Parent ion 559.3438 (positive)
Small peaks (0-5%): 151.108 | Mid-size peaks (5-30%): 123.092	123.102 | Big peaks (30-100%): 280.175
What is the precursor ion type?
[2M+H]+
What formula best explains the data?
C13H21N5O2
Annotated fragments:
280.175 C13H22N5O2+, 123.092 C7H11N2+
Deduced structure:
Cc1nn(C)c(C)c1CNC(=O)CN1CCNCC1=O
Which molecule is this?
2-(2-oxopiperazin-1-yl)-N-[(1,3,5-trimethyl-1H-pyrazol-4-yl)methyl]acetamide
MS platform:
Bruker timsTOF Pro 2
CE:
20 eV
Collision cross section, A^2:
226.3
